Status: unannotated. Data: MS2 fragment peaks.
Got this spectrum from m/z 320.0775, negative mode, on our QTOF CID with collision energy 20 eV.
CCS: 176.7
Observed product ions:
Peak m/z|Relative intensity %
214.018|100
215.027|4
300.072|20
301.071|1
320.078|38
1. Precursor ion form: [M-H]-
2. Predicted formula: C13H17F2NO4S
3. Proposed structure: CC(CC(F)F)CS(=O)(=O)NCc1ccc2c(c1)OCO2
4. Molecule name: N-[(1,3-dioxaindan-5-yl)methyl]-4,4-difluoro-2-methylbutane-1-sulfonamide
